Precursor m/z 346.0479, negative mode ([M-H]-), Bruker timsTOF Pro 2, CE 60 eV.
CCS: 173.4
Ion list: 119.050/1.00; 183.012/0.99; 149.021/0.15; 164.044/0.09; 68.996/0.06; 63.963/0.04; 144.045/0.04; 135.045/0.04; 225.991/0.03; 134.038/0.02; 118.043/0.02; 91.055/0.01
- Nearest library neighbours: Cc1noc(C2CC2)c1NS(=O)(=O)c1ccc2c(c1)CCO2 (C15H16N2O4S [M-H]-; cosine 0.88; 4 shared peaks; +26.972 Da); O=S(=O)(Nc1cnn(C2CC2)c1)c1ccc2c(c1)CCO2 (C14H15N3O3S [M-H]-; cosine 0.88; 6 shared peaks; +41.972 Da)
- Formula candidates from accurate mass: C13H12F3N3O3S (+0.1 ppm), C19H13N3S2 (+0.3 ppm), C11H15ClN5O4P (+0.5 ppm), C10H11ClFN7O4 (+1.9 ppm), C13H7F2N7O3 (-7.7 ppm); 108 CHNOPSFCl formulas within 10 ppm
- What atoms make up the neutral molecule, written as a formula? C13H12F3N3O3S
- Precursor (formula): C13H11F3N3O3S-
- Groups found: sulfonamide; benzene ring; pyrazole; trifluoromethyl
- Give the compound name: N-[1-methyl-3-(trifluoromethyl)-1H-pyrazol-4-yl]-2,3-dihydro-1-benzofuran-5-sulfonamide
- Connectivity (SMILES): Cn1cc(NS(=O)(=O)c2ccc3c(c2)CCO3)c(C(F)(F)F)n1
